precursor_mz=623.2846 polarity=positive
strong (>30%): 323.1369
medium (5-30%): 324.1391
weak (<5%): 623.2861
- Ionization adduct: [2M+Na]+
- Write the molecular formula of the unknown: C17H20N2O3
- What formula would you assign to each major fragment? 323.1369 C17H20N2NaO3+
- How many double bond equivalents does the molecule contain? 9
- Instrument: Bruker timsTOF Pro 2
- Which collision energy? 20 eV
- CCS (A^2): 247.8
